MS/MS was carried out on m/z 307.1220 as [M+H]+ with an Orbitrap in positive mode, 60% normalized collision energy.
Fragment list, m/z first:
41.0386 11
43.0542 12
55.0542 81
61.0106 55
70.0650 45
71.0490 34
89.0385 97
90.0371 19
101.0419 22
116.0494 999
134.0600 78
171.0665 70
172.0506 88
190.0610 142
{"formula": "C14H18N4O2S", "smiles": "CSCCC(CO)NC(=O)c1cc(-c2ccccn2)n[nH]1", "name": "N-)1-hydroxy-4-(methylsulfanyl)butan-2-yl(-3-(pyridin-2-yl)-1H-pyrazole-5-carboxamide"}
